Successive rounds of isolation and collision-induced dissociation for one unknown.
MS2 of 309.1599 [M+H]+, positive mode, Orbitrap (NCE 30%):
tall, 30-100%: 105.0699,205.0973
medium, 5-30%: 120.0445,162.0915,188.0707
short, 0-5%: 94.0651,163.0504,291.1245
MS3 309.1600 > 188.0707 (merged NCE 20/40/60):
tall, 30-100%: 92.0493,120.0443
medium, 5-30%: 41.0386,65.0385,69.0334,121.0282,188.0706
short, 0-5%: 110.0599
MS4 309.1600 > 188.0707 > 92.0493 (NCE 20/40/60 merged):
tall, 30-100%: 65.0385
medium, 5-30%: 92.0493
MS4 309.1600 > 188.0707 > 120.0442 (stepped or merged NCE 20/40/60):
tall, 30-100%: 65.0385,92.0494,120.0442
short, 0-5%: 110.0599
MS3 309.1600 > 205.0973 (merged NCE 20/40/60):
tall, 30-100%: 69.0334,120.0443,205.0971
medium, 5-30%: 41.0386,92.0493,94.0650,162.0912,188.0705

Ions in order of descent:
C19H21N2O2+ -(C8H11N)-> C11H10NO2+ -(C5H4O2)-> C6H6N+
C19H21N2O2+ -(C8H11N)-> C11H10NO2+ -(C4H4O)-> C7H6NO+
C19H21N2O2+ -(C8H8)-> C11H13N2O2+
- What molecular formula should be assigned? C19H20N2O2
- Canonical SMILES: CC(NC(=O)c1ccc(NC(=O)C2CC2)cc1)c1ccccc1
- Compound: 4-[(cyclopropylcarbonyl)amino]-N-(1-phenylethyl)benzamide
